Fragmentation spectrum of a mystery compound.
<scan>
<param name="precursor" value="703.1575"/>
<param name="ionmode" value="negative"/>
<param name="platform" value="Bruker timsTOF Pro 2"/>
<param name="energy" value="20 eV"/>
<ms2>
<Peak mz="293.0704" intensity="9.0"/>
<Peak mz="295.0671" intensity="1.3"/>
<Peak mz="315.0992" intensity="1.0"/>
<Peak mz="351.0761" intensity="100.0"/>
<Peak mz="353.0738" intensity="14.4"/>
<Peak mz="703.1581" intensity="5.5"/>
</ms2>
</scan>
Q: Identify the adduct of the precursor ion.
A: [2M-H]-
Q: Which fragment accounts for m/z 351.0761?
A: C16H16ClN2O5-
Q: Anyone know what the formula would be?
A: C16H17ClN2O5
Q: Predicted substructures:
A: carboxylic acid; amide; benzene ring; aryl chloride
Q: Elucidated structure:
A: Cc1noc(C)c1C(C)C(=O)Nc1ccc(OCC(=O)O)c(Cl)c1
